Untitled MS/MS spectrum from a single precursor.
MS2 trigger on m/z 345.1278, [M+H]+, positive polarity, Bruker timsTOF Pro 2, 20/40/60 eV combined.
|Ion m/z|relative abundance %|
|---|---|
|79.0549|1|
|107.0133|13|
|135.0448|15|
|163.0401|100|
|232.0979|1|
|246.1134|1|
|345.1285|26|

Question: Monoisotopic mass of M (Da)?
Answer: 344.1195
Question: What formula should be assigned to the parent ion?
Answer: C18H21N2O3S+
Question: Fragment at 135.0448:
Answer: C8H7O2+
Question: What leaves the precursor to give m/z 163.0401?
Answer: C9H14N2S
Question: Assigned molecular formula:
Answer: C18H20N2O3S
Question: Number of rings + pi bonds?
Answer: 10
Question: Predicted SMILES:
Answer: O1CCOc2cc(C(=O)N3CCCCC3c3nc(C)cs3)ccc21
